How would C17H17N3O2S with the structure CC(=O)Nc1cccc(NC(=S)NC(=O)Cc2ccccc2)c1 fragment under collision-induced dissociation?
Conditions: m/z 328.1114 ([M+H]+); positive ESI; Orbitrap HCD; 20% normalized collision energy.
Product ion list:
91.054 ... 11; 136.075 ... 100; 151.086 ... 26; 193.043 ... 64; 210.070 ... 92; 328.113 ... 7
